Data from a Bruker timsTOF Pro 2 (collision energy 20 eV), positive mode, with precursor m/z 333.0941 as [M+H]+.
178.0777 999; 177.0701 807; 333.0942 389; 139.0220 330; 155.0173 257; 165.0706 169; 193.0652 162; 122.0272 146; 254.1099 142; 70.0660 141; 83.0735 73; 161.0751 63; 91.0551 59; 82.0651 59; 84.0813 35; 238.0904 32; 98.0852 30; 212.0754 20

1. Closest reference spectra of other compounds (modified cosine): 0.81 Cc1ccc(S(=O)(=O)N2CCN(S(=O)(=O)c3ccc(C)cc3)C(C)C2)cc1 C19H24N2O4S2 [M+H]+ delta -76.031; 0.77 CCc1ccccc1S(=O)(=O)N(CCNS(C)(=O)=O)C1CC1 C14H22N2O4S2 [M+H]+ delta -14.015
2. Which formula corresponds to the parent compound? C13H20N2O4S2
3. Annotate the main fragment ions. 178.0777 C6H14N2O2S+; 177.0701 C6H13N2O2S+; 155.0173 C7H7O2S+; 139.0220 C7H7OS+; 122.0272 C3H8NO2S+
4. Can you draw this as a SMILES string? c1(S(=O)(=O)N(CCNS(C)(=O)=O)C2CC2)ccc(C)cc1
